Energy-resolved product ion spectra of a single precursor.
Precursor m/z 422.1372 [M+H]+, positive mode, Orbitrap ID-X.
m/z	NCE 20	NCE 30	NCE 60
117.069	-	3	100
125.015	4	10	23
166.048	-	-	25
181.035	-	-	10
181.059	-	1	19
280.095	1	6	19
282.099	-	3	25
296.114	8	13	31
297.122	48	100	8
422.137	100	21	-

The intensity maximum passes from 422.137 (C22H21ClN5O2+) at low energy to 117.069 (C9H9+) at high energy.
Fragment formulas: 297.122 C15H15N5O2+, 296.114 C15H14N5O2+, 282.099 C14H12N5O2+, 181.059 C6H7N5O2+, 125.015 C7H6Cl+, 117.069 C9H9+. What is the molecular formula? C22H20ClN5O2. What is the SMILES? c12ccccc1CN(c1nc3c(c(=O)[nH]c(=O)n3C)n1Cc1ccccc1Cl)CC2.
